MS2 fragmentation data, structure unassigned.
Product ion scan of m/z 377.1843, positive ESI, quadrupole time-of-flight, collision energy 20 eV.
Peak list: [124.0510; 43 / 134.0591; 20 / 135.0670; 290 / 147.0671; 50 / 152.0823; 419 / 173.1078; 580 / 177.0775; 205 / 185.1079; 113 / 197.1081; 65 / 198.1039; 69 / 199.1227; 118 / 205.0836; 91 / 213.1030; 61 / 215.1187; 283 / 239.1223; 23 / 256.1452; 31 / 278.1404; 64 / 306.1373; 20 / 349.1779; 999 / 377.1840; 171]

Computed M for [M+H]+: 377.1843 - 1.0073 = 376.1770
Within 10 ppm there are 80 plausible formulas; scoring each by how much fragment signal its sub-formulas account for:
C16H21FN8O2 -0.3 ppm, 98%
C19H20N8O +2.7 ppm, 99%
C19H28N4S2 +3.9 ppm, 73%
C11H24N10O3S +4.4 ppm, 96%
Fragments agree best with C19H20N8O, which has 14 rings plus double bonds and a +2.7 ppm error.
Top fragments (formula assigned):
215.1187 C13H15N2O+, loss of C6H6N6
205.0836 C8H9N6O+, loss of C11H12N2
199.1227 C13H15N2+, loss of C6H6N6O
185.1079 C12H13N2+, loss of C7H8N6O
173.1078 C11H13N2+, loss of C8H8N6O
Matched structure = 3-(3,5-dimethyl-1-phenyl-1H-pyrazol-4-yl)-4-{[1,2,3,4]tetrazolo[1,5-a]pyrazin-8-yl}morpholine, C19H20N8O, Cc1nn(-c2ccccc2)c(C)c1C1COCCN1c1nccn2nnnc12
